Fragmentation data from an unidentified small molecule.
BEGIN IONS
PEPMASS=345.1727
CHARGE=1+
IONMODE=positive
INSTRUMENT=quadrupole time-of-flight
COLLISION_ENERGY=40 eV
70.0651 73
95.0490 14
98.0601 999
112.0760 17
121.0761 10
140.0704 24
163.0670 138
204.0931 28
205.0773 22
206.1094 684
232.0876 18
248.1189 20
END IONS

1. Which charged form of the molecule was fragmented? [M+H]+
2. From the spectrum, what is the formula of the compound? C18H21FN4O2
3. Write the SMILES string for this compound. C1CCC(=O)NC1CC(=O)N1CCN(c2ccc(C#N)cc2F)CC1
4. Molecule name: 3-fluoro-4-{4-[2-(6-oxopiperidin-2-yl)acetyl]piperazin-1-yl}benzonitrile
